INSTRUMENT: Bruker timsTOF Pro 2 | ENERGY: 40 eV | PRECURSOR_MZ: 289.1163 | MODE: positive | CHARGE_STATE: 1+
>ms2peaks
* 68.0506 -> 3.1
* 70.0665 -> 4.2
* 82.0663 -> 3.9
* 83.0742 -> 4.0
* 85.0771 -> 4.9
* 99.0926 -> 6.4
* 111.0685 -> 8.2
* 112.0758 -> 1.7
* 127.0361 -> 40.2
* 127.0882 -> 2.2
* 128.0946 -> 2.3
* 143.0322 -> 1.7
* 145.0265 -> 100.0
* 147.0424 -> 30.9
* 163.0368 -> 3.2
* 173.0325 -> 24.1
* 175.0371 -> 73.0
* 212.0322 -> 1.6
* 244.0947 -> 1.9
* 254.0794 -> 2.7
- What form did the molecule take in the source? [M+H]+
- Anyone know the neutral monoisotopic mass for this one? 288.1086
- Formula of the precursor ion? C13H16F3N2O2+
- Give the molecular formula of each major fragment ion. 175.0371 C8H6F3O+, 147.0424 C7H6F3+, 145.0265 C7H4F3+, 111.0685 C6H9NO+, 99.0926 C5H11N2+, 85.0771 C4H9N2+, 83.0742 C5H9N+, 70.0665 C4H8N+
- Can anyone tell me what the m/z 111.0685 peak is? C6H9NO+
- Loss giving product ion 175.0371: C5H10N2O
- Characteristic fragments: 70.0665 = pyrrolinium (proline/pyrrolidine immonium)
- Neutral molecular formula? C13H15F3N2O2
- Double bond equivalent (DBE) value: 6
- What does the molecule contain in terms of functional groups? amide; primary amine; benzene ring; pyrrolidine; trifluoromethyl
- Translate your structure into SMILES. NC1CCN(C(=O)COc2ccc(C(F)(F)F)cc2)C1
